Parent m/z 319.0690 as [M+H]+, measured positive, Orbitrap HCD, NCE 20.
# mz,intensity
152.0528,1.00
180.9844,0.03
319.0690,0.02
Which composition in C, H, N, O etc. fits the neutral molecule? C14H14N4OS2. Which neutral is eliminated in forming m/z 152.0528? C6H5N3OS. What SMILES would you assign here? Cc1cc(=O)n2nc(CN3CCc4sccc4C3)sc2n1.
